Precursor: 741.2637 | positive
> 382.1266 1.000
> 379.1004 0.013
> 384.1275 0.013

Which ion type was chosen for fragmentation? [2M+Na]+
Provide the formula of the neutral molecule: C19H21NO6
Report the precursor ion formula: C38H42N2NaO12+
Which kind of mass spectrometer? Bruker timsTOF Pro 2
Energy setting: 20 eV
Collision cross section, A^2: 244.7
